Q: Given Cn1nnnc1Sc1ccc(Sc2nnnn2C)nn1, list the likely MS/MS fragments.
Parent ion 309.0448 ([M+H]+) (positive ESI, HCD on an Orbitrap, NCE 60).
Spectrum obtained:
	45.974:100
	55.029:26
	63.943:49
	68.979:6
	69.987:9
	77.946:5
	79.029:17
	83.035:14
	87.001:72
	88.009:15
	95.990:17
	113.959:38
	165.023:42
